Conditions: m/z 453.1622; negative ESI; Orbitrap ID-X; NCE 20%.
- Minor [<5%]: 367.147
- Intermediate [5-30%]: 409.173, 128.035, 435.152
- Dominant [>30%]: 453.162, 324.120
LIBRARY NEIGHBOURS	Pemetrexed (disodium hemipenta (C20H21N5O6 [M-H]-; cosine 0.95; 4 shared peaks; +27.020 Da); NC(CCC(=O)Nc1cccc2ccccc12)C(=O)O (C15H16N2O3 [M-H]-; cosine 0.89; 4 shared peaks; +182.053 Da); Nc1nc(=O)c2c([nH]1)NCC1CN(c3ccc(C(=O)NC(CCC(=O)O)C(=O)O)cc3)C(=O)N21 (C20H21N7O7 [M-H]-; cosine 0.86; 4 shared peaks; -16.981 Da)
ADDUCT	[M-H]-
CANDIDATE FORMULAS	C29H27O3P (-0.7 ppm), C25H24F2N2O4 (-2.1 ppm), C17H26ClF3N6O3 (-2.7 ppm), C18H29F2N2O7P (+3.2 ppm), C20H22N8O5 (-4.1 ppm); 127 CHNOPSFCl formulas within 5 ppm
FORMULA	C20H22N8O5
FRAGMENTS	435.152 C20H19N8O4-, 409.173 C19H21N8O3-, 128.035 C5H6NO3-
RDBE	14
SMILES	CN(Cc1cnc2nc(N)nc(N)c2n1)c1ccc(C(=O)NC(CCC(=O)O)C(=O)O)cc1
NAME	methotrexate
